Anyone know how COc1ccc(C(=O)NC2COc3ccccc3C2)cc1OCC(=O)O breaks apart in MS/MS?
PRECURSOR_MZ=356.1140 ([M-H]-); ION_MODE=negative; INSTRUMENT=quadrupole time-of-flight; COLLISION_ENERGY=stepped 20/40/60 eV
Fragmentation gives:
107.050: 3 [C7H7O-]
108.021: 6
147.070: 5 [C9H9NO-]
174.055: 4 [C10H8NO2-]
176.035: 5 [C9H6NO3-]
225.055: 4
268.058: 3
282.078: 3 [C16H12NO4-]
283.085: 32 [C16H13NO4-]
298.108: 100 [C17H16NO4-]
338.104: 3 [C19H16NO5-]
356.112: 22 [C19H18NO6-]
Collision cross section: 194.5
